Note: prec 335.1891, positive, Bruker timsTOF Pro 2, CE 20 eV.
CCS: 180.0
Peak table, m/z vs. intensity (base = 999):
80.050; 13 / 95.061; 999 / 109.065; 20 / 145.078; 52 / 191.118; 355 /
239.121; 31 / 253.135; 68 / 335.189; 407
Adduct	[M+H]+
Formula	C17H23FN4O2
Smiles	Cc1cc(C)c(C(=O)NCC2CC(F)CN2Cc2cnn(C)c2)o1
